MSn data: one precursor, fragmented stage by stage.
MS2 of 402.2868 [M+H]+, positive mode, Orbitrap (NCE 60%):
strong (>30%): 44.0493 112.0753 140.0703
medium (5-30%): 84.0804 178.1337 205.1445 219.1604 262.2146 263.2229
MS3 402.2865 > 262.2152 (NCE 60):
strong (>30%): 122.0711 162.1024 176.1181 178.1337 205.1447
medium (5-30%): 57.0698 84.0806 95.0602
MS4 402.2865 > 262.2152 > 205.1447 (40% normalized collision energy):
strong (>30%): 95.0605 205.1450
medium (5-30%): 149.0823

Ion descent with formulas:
C22H36N5O2+ -(C7H10NO2)-> C15H26N4+ -(C4H9)-> C11H17N4+
{"formula": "C22H35N5O2", "smiles": "Cc1cc(CN(CC(C)C)C(=O)C2CCN(C)C(=O)C2)nc(N2CCCCC2)n1"}
